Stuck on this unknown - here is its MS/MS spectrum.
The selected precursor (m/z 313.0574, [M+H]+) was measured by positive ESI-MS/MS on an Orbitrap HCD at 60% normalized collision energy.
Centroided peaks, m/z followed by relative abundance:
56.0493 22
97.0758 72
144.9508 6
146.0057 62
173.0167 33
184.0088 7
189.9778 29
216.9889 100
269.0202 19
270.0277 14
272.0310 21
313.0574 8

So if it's [M+H]+, the molecule itself is 313.0574 - 1.0073 = 312.0501 Da.
Tolerance 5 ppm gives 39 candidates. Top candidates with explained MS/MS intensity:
C14H14ClFN2OS +0.6 ppm, 93%
C15H12N4S2 -0.7 ppm, 98%
C12H13FN4OS2 -4.4 ppm, 85%
In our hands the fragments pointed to C15H12N4S2: -0.7 ppm, RDBE 12.
Peak-by-peak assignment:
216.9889 C10H5N2S2+, loss of C5H8N2
97.0758 C5H9N2+, loss of C10H4N2S2
Note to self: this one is Cc1cc(C)n(-c2ncnc3scc(-c4cccs4)c23)n1, C15H12N4S2.
